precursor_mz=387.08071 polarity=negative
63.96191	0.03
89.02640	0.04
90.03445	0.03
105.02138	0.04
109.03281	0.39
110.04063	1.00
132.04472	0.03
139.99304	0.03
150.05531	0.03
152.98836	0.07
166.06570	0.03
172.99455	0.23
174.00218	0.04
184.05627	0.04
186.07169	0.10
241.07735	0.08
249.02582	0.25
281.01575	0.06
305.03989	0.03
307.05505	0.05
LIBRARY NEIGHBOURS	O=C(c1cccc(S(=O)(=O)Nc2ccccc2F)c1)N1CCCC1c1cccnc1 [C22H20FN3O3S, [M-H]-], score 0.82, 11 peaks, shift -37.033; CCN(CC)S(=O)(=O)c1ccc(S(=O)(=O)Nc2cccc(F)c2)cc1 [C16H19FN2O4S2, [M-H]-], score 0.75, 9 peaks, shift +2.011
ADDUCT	[M-H]-
NEUTRAL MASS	388.0893
FORMULA	C19H17FN2O4S
FRAGMENTS	152.98836 C6H3NO2S-; 110.04063 C6H5FN-; 105.02138 C6H3NO-
RDBE	12
SMILES	CN(Cc1ccco1)C(=O)c1cccc(S(=O)(=O)Nc2ccccc2F)c1
INSTRUMENT	Orbitrap ID-X
COLLISION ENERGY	60% (normalized)
